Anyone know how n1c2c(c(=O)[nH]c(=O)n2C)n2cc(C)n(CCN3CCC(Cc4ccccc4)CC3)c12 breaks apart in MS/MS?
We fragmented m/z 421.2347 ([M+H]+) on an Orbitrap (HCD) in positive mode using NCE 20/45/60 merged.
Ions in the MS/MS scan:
strong (>30%): 202.159 421.233
medium (5-30%): 58.065 84.080 91.054 110.096
weak (<5%): 56.049 96.080 111.104 117.070 145.101
